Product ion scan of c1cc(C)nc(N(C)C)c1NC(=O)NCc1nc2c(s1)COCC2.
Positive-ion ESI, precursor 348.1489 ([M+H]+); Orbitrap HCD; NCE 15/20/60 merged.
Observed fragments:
[108.0678, 3]
[134.0709, 6]
[135.0549, 14]
[135.0787, 8]
[148.0865, 2]
[150.1022, 3]
[154.0318, 4]
[163.0736, 38]
[171.0585, 12]
[178.0973, 100]
[348.1483, 6]
